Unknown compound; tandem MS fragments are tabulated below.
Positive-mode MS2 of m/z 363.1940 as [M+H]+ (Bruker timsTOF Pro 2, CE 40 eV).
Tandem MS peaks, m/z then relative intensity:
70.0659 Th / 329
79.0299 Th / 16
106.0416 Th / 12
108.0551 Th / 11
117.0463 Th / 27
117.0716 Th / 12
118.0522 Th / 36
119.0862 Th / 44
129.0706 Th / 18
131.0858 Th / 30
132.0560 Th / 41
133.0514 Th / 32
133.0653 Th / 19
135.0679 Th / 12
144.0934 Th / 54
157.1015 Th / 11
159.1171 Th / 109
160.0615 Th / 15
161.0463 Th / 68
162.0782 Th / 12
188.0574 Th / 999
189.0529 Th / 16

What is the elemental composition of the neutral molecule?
C20H22N6O
Please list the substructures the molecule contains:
urea; benzene ring; pyrrolidine; pyrazole; pyrimidine
Translate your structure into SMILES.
Cc1cccc(C)c1C1CCCN1C(=O)Nc1cnn(-c2ncccn2)c1
Putative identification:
2-(2,6-dimethylphenyl)-N-[1-(pyrimidin-2-yl)-1H-pyrazol-4-yl]pyrrolidine-1-carboxamide
